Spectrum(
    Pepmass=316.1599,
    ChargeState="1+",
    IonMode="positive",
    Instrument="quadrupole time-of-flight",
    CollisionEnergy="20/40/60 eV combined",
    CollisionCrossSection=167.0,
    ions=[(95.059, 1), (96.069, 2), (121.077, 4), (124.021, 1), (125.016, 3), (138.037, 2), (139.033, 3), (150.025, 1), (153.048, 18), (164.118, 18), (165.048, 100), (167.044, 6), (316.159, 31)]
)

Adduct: [M+H]+
Precursor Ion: C16H22N5S+
Fragments: 165.048 C8H9N2S+; 164.118 C9H14N3+; 153.048 C7H9N2S+
Formula: C16H21N5S
Rdbe: 9
Groups: secondary amine; imidazole; thiazole
Smiles: Cc1cn2c(CNCC3CCc4nccn4C3)c(C)nc2s1
